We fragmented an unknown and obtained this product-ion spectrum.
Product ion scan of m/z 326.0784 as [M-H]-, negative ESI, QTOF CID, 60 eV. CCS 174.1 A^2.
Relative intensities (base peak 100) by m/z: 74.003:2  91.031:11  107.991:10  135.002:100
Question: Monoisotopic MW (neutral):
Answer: 327.0853
Question: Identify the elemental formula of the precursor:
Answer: C14H14F2N3O2S-
Question: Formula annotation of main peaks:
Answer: 135.002 C6H3N2S-
Question: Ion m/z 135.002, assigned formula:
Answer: C6H3N2S-
Question: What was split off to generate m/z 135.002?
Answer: C8H11F2NO2
Question: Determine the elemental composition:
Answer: C14H15F2N3O2S
Question: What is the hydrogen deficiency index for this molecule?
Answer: 8
Question: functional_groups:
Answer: amide, alcohol, pyridine, thiazole
Question: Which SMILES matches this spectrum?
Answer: O=C(NCC1(O)CCC(F)(F)CC1)c1nc2cccnc2s1
